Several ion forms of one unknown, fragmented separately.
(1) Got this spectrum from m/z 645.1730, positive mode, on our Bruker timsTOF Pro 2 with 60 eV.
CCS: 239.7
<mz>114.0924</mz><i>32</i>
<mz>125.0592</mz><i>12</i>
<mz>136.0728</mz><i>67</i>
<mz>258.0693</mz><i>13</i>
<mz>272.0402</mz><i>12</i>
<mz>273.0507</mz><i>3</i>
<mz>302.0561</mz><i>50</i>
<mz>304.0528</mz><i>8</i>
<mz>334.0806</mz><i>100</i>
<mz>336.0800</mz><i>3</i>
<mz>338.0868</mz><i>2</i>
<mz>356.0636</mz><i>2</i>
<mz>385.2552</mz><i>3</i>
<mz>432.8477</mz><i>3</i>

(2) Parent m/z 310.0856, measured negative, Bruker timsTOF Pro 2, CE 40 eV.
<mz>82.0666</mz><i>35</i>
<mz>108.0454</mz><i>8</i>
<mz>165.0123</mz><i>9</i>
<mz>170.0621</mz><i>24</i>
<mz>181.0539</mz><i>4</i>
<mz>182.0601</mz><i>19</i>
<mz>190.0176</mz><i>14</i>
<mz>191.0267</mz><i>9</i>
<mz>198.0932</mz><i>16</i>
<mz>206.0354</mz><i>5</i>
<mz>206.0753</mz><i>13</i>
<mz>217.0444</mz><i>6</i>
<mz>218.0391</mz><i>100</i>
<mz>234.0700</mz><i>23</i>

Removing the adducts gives 311.0919 from 645.1730 as [2M+Na]+; 311.0929 from 310.0856 as [M-H]-.
Q: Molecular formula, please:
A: C15H18ClNO4
Q: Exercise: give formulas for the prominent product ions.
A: from the [2M+Na]+ precursor, 334.0806 C15H18ClNNaO4+, 136.0728 C6H11NNaO+, 125.0592 C7H9O2+, 114.0924 C6H12NO+
Q: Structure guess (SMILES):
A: COCC1(C(=O)O)CCCN1C(=O)c1cccc(Cl)c1C
